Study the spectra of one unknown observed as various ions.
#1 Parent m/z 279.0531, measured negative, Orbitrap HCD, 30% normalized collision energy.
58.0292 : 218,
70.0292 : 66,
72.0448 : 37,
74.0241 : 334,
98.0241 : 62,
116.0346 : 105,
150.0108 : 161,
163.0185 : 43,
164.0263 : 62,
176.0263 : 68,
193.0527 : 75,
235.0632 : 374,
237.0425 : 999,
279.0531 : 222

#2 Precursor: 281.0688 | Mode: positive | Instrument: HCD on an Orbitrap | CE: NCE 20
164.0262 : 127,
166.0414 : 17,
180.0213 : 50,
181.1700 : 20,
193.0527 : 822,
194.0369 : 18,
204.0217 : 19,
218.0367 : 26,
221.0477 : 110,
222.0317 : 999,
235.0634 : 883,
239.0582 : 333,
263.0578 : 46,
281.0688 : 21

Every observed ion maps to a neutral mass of 280.0604 from 279.0531 as [M-H]-, 280.0615 from 281.0688 as [M+H]+.
1. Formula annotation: C13H13ClN2O3
2. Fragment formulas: from the [M+H]+ precursor, 239.0582 C11H12ClN2O2+; 235.0634 C12H12ClN2O+; 222.0317 C11H9ClNO2+; 193.0527 C10H10ClN2+; 164.0262 C9H7ClN+
3. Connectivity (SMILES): CC(=O)NC(Cc1c[nH]c2c(Cl)cccc12)C(=O)O
